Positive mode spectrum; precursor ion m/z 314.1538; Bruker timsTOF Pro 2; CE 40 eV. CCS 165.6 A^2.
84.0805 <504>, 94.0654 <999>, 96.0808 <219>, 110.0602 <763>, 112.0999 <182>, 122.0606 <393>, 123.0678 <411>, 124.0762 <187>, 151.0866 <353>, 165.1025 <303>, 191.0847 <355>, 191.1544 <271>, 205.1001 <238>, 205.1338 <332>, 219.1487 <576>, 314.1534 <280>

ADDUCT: [M+H]+
FORMULA: C14H23N3O3S
FRAGMENTS: 219.1487 C13H19N2O+, 123.0678 C7H9NO+, 110.0602 C6H8NO+, 94.0654 C6H8N+, 84.0805 C5H10N+
SMILES: Cn1ccc(CN2CCCCC2CNS(C)(=O)=O)cc1=O
